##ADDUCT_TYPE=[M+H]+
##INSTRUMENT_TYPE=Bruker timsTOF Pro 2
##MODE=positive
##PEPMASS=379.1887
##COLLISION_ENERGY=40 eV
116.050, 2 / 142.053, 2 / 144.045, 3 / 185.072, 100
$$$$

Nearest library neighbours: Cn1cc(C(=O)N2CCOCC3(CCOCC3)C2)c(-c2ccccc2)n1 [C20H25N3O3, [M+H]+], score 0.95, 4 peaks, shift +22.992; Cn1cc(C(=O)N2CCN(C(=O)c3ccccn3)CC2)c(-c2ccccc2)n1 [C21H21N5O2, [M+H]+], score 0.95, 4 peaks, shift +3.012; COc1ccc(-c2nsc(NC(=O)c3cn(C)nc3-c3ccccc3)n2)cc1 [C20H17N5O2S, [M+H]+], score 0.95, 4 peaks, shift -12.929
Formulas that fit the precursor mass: C20H22N6O2 (+2.6 ppm), C17H26N6O2S (-6.3 ppm), C28H23F (+8.1 ppm), C14H27ClN6O4 (+8.4 ppm), C13H27N6O5P (+8.9 ppm); 82 CHNOPSFCl formulas within 10 ppm
Formula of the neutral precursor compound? C20H22N6O2
Note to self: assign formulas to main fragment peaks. 185.072 C11H9N2O+
rdbe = 13
Inferred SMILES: COc1ccnc(N2CCN(C(=O)c3cn(C)nc3-c3ccccc3)CC2)n1
Name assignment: 4-methoxy-2-[4-(1-methyl-3-phenyl-1H-pyrazole-4-carbonyl)piperazin-1-yl]pyrimidine
